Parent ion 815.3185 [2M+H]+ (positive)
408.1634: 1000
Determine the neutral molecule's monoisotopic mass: 407.1558
Which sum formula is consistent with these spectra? C22H19F2N5O
Top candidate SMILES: Cc1cnn(-c2ccc(C(C)NC(=O)c3c[nH]nc3-c3ccccc3F)cc2F)c1
Instrument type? Bruker timsTOF Pro 2
Collision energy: 20 eV
CCS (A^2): 261.9
